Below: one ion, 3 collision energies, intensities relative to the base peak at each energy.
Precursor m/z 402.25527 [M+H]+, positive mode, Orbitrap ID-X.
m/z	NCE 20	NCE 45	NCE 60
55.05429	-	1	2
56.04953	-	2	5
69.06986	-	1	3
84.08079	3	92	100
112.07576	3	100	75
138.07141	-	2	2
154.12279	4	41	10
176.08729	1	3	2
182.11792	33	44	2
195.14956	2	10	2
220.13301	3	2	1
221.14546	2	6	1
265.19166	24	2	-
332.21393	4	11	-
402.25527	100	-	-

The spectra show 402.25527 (C23H33FN3O2+) as the strongest signal at low energy, with 84.08079 (C5H10N+) taking its place at high energy.
FRAGMENTS	332.21393 C19H27FN3O+, 265.19166 C15H25N2O2+, 195.14956 C11H19N2O+, 182.11792 C10H16NO2+, 154.12279 C9H16NO+, 112.07576 C6H10NO+, 84.08079 C5H10N+
FORMULA	C23H32FN3O2
SMILES	CCCC(=O)N1CCCC(C(=O)N2CCC(N3CCc4cc(F)ccc43)CC2)C1
